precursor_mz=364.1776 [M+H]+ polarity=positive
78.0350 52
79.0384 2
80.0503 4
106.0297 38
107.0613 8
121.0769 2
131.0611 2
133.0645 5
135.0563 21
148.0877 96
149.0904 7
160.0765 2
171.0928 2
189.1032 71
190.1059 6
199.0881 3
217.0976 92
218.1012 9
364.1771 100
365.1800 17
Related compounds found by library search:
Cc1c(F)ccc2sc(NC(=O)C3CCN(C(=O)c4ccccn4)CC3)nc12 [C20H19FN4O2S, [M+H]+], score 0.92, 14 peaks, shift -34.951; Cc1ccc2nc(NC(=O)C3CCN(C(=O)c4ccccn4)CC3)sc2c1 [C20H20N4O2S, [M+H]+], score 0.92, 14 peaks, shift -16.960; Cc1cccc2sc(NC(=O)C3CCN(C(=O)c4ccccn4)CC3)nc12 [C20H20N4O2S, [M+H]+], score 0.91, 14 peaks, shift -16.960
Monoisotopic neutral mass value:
363.1695
Write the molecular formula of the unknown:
C20H21N5O2
Calculate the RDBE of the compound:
13
Please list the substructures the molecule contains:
amide, benzene ring, pyridine, piperidine, pyrazole
Structure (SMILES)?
Cc1n[nH]c2cc(NC(=O)C3CCN(C(=O)c4ccccn4)CC3)ccc12
MS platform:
Bruker timsTOF Pro 2
Collision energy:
20/40/60 eV combined
Collision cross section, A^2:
187.6
